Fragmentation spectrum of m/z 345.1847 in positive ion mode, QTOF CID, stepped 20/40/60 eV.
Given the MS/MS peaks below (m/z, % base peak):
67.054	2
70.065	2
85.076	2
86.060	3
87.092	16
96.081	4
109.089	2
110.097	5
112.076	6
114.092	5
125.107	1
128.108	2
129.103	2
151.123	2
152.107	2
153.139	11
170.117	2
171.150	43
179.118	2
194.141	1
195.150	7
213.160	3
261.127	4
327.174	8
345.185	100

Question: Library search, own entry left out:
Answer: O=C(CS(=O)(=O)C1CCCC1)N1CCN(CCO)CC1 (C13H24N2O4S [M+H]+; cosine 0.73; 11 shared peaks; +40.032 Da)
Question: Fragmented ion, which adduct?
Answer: [M+H]+
Question: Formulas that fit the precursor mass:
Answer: C16H28N2O4S (+1.3 ppm), C9H23ClF2N10 (+3.0 ppm), C10H29N6O3PS (+4.3 ppm), C15H31Cl2FN2O (-6.8 ppm), C12H30ClN4O3P (+8.8 ppm); 50 CHNOPSFCl formulas within 10 ppm
Question: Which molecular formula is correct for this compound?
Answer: C16H28N2O4S
Question: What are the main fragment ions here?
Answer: 171.150 C9H19N2O+, 153.139 C9H17N2+, 87.092 C4H11N2+
Question: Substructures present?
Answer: amide; sulfone; alcohol; tertiary amine; piperazine
Question: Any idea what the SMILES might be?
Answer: O=C(CS(=O)(=O)C1CCCC1)N1CCN(C2CCCC2O)CC1
